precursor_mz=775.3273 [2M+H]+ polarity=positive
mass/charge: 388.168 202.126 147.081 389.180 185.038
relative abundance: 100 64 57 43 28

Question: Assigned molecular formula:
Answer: C20H25N3O3S
Question: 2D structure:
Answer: CN(C)c1ccc(S(=O)(=O)N2CCC3(CC2)OCCc2ccccc23)cn1
Question: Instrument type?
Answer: Bruker timsTOF Pro 2
Question: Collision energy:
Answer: 60 eV
Question: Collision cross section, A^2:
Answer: 276.6
